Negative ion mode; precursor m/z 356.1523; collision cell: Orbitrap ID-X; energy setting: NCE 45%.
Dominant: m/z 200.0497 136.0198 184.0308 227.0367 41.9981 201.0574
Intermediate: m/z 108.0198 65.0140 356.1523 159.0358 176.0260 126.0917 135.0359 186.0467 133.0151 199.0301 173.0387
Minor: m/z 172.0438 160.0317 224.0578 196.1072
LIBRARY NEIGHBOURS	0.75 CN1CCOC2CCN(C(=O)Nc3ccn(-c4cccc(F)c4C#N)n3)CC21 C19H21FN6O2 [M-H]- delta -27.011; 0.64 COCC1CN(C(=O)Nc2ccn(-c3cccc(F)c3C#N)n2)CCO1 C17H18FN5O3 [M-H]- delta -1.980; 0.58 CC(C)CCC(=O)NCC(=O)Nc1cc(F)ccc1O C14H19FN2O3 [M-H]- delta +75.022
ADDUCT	[M-H]-
NEUTRAL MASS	357.1601
FORMULA	C18H20FN5O2
PRECURSOR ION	C18H19FN5O2-
RDBE	11
GROUPS	alcohol; nitrile; urea; benzene ring; piperidine; pyrazole; aryl fluoride
SMILES	N#Cc1c(F)cccc1-n1ccc(NC(=O)N2CCC(CCO)CC2)n1
